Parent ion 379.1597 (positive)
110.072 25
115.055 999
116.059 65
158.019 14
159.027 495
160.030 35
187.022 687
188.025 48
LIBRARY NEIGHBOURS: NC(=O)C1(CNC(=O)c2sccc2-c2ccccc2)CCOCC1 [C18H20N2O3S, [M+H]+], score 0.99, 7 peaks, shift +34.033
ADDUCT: [M+H]+
CANDIDATE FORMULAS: C21H22N4OS (+2.6 ppm), C23H20F2N2O (-5.1 ppm), C18H18N8O2 (-7.5 ppm), C13H29ClFN2O5P (+9.9 ppm); 106 CHNOPSFCl formulas within 10 ppm
FORMULA: C21H22N4OS
PRECURSOR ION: C21H23N4OS+
FRAGMENTS: 187.022 C11H7OS+, 159.027 C10H7S+
GROUPS: amide; benzene ring; piperidine; thiophene
SMILES: CN(c1cccnn1)C1CCN(C(=O)c2sccc2-c2ccccc2)CC1
INSTRUMENT: Bruker timsTOF Pro 2
COLLISION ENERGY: 60 eV
CCS: 187.1
